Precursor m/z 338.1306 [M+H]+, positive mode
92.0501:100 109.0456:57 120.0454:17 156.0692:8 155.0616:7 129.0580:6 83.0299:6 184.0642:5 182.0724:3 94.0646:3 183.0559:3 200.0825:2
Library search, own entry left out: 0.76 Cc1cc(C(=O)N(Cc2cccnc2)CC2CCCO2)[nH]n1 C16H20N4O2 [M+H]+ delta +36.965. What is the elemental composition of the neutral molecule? C19H16FN3O2. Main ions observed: 109.0456 C7H6F+, 94.0646 C6H8N+. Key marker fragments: 109.0456 = fluorobenzyl. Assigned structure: Cc1ncccc1C(=O)Nc1cccn(Cc2ccc(F)cc2)c1=O. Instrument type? Bruker timsTOF Pro 2. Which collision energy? 60 eV. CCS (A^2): 178.2.
